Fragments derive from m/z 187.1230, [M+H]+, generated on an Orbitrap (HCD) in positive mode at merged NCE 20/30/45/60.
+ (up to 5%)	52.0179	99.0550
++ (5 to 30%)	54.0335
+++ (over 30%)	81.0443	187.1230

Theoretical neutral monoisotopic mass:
186.1157
Annotated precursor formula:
C12H15N2+
m/z 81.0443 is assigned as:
C4H5N2+
Provide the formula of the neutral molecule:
C12H14N2
Rings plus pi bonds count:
7
Which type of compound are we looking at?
Benzene and substituted derivatives / Xylenes
Chemical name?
Detomidine
Putative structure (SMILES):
Cc1cccc(Cc2cnc[nH]2)c1C
